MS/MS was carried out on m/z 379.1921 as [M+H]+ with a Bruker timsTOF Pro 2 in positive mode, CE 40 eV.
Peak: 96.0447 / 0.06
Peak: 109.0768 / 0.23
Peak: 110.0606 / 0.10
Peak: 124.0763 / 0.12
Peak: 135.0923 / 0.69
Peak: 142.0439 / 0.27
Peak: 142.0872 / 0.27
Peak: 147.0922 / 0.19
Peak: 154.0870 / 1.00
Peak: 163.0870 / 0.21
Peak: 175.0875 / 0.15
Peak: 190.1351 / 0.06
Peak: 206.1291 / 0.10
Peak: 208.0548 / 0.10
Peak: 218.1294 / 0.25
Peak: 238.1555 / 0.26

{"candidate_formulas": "C17H26N6O2S (+2.7 ppm), C13H26N6O7 (-3.9 ppm), C15H29F3O7 (-4.5 ppm); 75 CHNOPSFCl formulas within 10 ppm", "formula": "C17H26N6O2S", "rdbe": "8", "groups": "lactam; methoxy; pyrazole", "smiles": "CCc1nsc(NCC2CC(=O)N(CCOC)C2c2cnn(C)c2C)n1"}
